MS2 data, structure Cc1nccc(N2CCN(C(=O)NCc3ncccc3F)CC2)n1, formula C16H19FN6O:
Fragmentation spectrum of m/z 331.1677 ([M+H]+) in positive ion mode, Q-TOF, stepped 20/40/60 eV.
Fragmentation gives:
peaks = [
    (70.065,3),
    (83.029,9),
    (90.034,4),
    (93.045,13),
    (95.061,9),
    (109.076,7),
    (110.040,100),
    (121.077,2),
    (122.072,3),
    (136.088,44),
    (153.047,80),
    (162.103,14),
    (163.100,8),
    (179.130,97),
    (205.109,11),
    (331.168,76)
]
